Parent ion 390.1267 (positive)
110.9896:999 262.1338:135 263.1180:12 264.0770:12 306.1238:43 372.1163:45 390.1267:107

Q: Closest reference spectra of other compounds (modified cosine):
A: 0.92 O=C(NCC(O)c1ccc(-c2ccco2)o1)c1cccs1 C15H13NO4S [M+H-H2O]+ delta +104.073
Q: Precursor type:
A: [M+H]+
Q: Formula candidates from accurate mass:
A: C14H15N9O5 (-0.5 ppm), C22H19N3O2S (-1.0 ppm), C15H16FN9OS (+3.0 ppm), C13H28ClN3O4S2 (-4.0 ppm); 65 CHNOPSFCl formulas within 5 ppm
Q: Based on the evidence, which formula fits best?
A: C22H19N3O2S
Q: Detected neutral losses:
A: H2O (water) to 372.1163
Q: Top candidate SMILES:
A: CC(C)c1ccc(NC(=O)c2cccs2)c(-c2nc3ccccc3[nH]c2=O)c1
Q: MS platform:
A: Orbitrap ID-X
Q: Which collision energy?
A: NCE 20/30/60 merged
